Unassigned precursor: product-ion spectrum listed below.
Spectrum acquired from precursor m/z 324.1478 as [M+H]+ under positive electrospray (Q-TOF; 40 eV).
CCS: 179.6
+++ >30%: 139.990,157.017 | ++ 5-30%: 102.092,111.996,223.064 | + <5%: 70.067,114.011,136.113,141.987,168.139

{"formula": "C16H22ClN3O2", "smiles": "c1(Cl)cncc(C(=O)NC2CCCC2N2CCC(OC)C2)c1"}
